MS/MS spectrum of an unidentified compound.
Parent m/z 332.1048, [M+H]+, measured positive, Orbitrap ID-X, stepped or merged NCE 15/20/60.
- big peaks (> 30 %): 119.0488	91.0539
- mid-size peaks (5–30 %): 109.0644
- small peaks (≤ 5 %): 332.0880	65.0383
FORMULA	C18H18ClNO3
SMILES	Cc1ccccc1C(=O)OCC(=O)NCCc1ccc(Cl)cc1
